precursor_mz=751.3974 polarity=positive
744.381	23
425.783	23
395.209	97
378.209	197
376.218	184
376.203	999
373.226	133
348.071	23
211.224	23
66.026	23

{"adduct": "[2M+H]+", "formula": "C23H25N3O2", "precursor_ion": "C46H51N6O4+", "fragments": "376.203 C23H26N3O2+", "instrument": "Bruker timsTOF Pro 2", "collision_energy": "20 eV", "ccs": "263.2"}
